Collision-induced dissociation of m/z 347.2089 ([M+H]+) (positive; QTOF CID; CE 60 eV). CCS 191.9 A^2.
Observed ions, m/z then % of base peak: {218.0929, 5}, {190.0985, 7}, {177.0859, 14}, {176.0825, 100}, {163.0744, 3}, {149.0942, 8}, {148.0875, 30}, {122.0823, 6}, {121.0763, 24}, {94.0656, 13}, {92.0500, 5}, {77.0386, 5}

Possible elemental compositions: C18H26N4O3 (+3.3 ppm), C11H23FN10O2 (+7.7 ppm), C15H28ClFN6 (-9.2 ppm); 27 CHNOPSFCl formulas within 10 ppm. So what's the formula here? C18H26N4O3. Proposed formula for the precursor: C18H27N4O3+. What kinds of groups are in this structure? amide, pyrazole, pyrimidine. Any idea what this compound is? N-(2,6-dimethyloxan-4-yl)-3-{2-hydroxy-5,7-dimethylpyrazolo[1,5-a]pyrimidin-6-yl}propanamide. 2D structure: Cc1nc2cc(O)nn2c(C)c1CCC(=O)NC1CC(C)OC(C)C1.
